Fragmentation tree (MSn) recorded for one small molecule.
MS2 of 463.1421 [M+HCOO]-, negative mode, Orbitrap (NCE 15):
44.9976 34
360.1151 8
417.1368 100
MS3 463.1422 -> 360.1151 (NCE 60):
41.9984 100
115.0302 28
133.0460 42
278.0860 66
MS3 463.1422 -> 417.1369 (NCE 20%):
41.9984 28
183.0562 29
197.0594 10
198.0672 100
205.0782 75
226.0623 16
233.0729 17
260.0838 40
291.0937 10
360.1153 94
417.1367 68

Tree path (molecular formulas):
C24H20FN4O5- -(C3H5NO3)-> C21H15FN3O2-
C24H20FN4O5- -(CH2O2)-> C23H18FN4O3-
FORMULA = C23H19FN4O3
SMILES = C#CCNC(=O)c1cccc(-c2noc(C3CC(=O)N(C)C3c3ccc(F)cc3)n2)c1
